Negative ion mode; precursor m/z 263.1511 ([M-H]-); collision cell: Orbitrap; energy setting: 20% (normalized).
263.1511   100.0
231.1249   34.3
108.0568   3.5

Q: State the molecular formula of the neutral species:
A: C13H20N4O2
Q: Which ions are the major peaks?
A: 231.1249 C12H15N4O-, 108.0568 C5H6N3-
Q: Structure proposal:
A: COC1(C)CCCN(C(=O)Nc2ccnnc2C)C1
